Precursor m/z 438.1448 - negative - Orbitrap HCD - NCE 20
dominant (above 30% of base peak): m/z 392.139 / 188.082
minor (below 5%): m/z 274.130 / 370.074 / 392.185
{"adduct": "[M+HCOO]-", "candidate_formulas": "C15H31ClF2NO2PS (-1.0 ppm), C17H23N5O4S (-1.2 ppm), C10H29ClN7O3PS (-3.2 ppm); 64 CHNOPSFCl formulas within 5 ppm", "formula": "C17H23N5O4S", "fragments": "392.139 C17H22N5O4S-", "smiles": "CC1N=C(C(=O)NCCN2CCS(=O)(=O)CC2)NN(c2ccccc2)C1=O"}
